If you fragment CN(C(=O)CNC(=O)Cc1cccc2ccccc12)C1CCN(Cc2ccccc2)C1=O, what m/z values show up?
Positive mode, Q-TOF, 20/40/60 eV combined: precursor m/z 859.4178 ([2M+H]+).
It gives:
120.0790/8 C8H10N+, 170.0968/9 C12H12N+, 205.1329/100 C12H17N2O+, 226.0874/7 C14H12NO2+, 430.2123/12 C26H28N3O3+
CCS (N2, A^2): 276.5
